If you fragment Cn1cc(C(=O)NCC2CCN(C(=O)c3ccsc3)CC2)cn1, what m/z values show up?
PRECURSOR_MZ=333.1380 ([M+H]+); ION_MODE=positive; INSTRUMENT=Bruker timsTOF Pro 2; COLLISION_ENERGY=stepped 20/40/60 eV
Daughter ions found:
82.9961	4	C4H3S+
98.0976	9	C6H12N+
109.0408	100	C5H5N2O+
110.9910	51	C5H3OS+
251.0862	4	C12H15N2O2S+
333.1395	52	C16H21N4O2S+
Collision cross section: 179.2
